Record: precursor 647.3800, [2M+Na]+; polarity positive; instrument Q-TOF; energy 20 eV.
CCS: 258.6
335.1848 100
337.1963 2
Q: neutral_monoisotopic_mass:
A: 312.1950
Q: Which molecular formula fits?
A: C18H24N4O
Q: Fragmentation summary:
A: 335.1848 C18H24N4NaO+
